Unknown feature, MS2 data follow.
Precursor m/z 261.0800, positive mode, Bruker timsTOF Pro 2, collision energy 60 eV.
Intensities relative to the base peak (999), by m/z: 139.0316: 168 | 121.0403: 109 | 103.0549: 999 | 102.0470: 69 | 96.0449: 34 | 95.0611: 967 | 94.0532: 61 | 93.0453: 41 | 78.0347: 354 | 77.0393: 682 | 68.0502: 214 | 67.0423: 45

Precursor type [M+H]+; M(neutral) = 261.0800 - 1.0073 = 260.0727 Da.
Elemental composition C14H13ClN2O (+4.2 ppm, RDBE 9), picked from 30 formulas within 10 ppm.
How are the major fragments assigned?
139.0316 C8H8Cl+, loss of C6H6N2O
121.0403 C6H5N2O+, loss of C8H9Cl
103.0549 C8H7+, loss of C6H7ClN2O
102.0470 C8H6+, loss of C6H8ClN2O
95.0611 C5H7N2+, loss of C9H7ClO
94.0532 C5H6N2+, loss of C9H8ClO
93.0453 C5H5N2+, loss of C9H9ClO
78.0347 C5H4N+, loss of C9H10ClNO
77.0393 C6H5+, loss of C8H9ClN2O; phenyl
With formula C14H13ClN2O, the structure that explains the spectrum is CC(C(=O)Nc1cccnc1)c1ccc(Cl)cc1.
